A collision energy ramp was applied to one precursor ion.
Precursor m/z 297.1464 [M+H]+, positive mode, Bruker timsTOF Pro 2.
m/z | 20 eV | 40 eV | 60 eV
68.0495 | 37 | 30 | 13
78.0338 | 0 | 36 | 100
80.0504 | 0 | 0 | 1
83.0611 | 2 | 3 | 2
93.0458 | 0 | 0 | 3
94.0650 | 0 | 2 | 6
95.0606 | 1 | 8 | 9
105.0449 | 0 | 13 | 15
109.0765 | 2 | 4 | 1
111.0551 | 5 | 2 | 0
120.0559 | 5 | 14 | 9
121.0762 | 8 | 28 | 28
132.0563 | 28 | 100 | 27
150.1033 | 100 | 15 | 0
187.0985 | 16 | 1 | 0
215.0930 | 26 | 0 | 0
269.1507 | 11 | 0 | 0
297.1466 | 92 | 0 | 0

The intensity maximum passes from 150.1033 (C8H12N3+) at low energy to 78.0338 (C5H4N+) at high energy.
Fragments: 269.1507 C14H17N6+, 215.0930 C11H11N4O+, 187.0985 C10H11N4+, 150.1033 C8H12N3+, 132.0563 C7H6N3+, 121.0762 C7H9N2+, 120.0559 C6H6N3+, 105.0449 C6H5N2+
Formula: C15H16N6O
Smiles: Cc1cnn(C2CN(Cc3nc(-c4cccnc4)no3)C2)c1
